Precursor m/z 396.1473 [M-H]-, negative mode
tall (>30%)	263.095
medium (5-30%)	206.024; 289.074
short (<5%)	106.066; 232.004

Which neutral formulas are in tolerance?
C16H29Cl2N3O4 (+2.7 ppm), C22H24ClN3O2 (-2.8 ppm), C13H26F3NO9 (-3.5 ppm); 52 CHNOPSFCl formulas within 5 ppm
Which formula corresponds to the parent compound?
C22H24ClN3O2
How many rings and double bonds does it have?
12
Enter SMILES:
C(Cc1nc2cc(Cl)ccc2n(CC(C)C)c1=O)C(=O)Nc1cccc(C)c1
Instrument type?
Orbitrap ID-X
Collision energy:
NCE 30
